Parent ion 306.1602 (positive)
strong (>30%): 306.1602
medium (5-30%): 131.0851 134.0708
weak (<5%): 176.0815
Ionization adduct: [M+H]+. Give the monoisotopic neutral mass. 305.1528. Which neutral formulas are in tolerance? C19H19N3O (+0.4 ppm), C11H21ClFN7 (-0.6 ppm), C9H17F2N9O (+1.7 ppm), C11H23N5O3S (+2.5 ppm); 10 CHNOPSFCl formulas within 5 ppm. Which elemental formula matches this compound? C19H19N3O. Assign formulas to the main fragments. 176.0815 C9H10N3O+, 134.0708 C7H8N3+, 131.0851 C10H11+. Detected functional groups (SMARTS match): benzene ring; pyridine. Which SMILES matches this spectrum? Cc1cccnc1-c1noc(CC2CCCc3ccccc32)n1. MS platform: Orbitrap ID-X. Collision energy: 20% (normalized).
